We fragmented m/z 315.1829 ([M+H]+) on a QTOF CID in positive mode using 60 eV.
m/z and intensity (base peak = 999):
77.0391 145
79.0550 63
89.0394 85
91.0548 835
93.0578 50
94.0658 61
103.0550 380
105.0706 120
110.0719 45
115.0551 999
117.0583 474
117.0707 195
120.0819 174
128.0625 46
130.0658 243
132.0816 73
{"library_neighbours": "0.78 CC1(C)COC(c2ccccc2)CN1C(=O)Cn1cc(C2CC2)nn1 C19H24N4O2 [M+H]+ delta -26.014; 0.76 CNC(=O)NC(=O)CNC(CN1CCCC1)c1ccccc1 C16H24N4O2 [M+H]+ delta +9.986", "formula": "C17H22N4O2", "smiles": "c1ccc(C(CNC(=O)Cn2cc(C3CC3)nn2)OCC)cc1"}
